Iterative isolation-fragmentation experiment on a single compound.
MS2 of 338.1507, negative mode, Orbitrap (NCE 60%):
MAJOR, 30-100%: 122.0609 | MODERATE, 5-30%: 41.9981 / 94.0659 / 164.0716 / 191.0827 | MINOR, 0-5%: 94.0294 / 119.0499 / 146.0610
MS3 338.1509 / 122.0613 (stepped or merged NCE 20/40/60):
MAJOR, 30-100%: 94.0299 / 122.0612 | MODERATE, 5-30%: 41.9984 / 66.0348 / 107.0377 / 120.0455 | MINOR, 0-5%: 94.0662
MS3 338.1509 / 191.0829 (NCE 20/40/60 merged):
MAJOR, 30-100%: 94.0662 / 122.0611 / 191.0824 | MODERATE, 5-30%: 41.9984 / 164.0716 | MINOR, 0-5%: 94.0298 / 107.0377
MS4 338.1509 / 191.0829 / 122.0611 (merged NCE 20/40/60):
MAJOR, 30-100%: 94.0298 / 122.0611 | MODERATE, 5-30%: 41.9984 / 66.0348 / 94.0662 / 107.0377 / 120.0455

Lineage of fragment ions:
C19H20N3O3-, minus C12H12N2O2 gives C7H8NO-
C19H20N3O3-, minus C9H9NO gives C10H11N2O2-, minus C3H3NO gives C7H8NO-
Precursor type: [M-H]-. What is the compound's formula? C19H21N3O3. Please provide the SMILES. CCc1cc(C(=O)N2CCN(C(=O)c3ccccc3)CC2)cc(=O)[nH]1.
